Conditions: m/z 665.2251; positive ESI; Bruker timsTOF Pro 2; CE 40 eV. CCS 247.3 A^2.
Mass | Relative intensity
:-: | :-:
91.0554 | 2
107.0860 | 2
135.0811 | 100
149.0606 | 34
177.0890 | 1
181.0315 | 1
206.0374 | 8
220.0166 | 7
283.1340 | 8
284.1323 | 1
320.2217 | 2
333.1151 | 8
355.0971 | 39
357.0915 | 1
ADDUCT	[2M+H]+
FORMULA	C18H20O4S
FRAGMENTS	333.1151 C18H21O4S+, 149.0606 C9H9O2+, 135.0811 C9H11O+
RDBE	9
SMILES	CCOc1ccccc1CS(=O)Cc1cccc2c1OCCO2
